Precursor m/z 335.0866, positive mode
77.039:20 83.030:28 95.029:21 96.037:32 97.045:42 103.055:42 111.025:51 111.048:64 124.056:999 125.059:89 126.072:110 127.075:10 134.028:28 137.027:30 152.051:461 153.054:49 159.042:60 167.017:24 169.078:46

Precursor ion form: [M+H]+
How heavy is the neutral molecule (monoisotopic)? 334.0787
Candidate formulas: C24H11FO (-0.2 ppm), C14H9F3N6O (+1.0 ppm), C16H15FN2O3S (+1.7 ppm), C14H17F3N2S2 (+2.4 ppm), C16H10N6O3 (-6.3 ppm); 99 CHNOPSFCl formulas within 10 ppm
Elemental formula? C16H15FN2O3S
Formula, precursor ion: C16H16FN2O3S+
Main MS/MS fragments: 169.078 C8H10FN2O+, 152.051 C8H7FNO+, 126.072 C7H9FN+, 124.056 C7H7FN+, 103.055 C8H7+, 97.045 C6H6F+, 96.037 C6H5F+
SMILES: c1(N(C)C(=O)NC2CS(=O)(=O)c3ccccc32)ccc(F)cc1
What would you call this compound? 3-(1,1-dioxo-2,3-dihydro-1lambda6-benzothiophen-3-yl)-1-(4-fluorophenyl)-1-methylurea
MS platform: Bruker timsTOF Pro 2
Energy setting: 40 eV
CCS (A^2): 172.3
